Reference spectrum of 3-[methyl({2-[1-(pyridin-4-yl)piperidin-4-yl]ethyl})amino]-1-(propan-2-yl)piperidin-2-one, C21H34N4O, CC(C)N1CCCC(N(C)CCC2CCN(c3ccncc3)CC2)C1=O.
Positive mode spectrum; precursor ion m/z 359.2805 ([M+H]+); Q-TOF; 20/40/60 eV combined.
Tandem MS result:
107.0615: 6 [C6H7N2+]; 112.1126: 9 [C7H14N+]; 121.0764: 4 [C7H9N2+]; 133.0768: 5 [C8H9N2+]; 147.0921: 3 [C9H11N2+]; 159.0924: 3 [C10H11N2+]; 161.1079: 3 [C10H13N2+]; 175.1236: 3 [C11H15N2+]; 189.1395: 41 [C12H17N2+]; 218.1654: 2 [C13H20N3+]; 272.2128: 9 [C17H26N3+]; 359.2817: 100 [C21H35N4O+]
Ion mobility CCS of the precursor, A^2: 186.2
